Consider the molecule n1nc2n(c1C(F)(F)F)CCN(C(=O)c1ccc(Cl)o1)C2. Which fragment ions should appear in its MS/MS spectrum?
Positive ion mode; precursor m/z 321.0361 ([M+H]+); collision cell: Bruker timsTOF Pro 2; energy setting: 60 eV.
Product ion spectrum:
mz;INTENSITY
72.985;0.433
100.979;0.119
118.021;0.044
128.974;1.000
138.028;0.020
CCS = 165.3
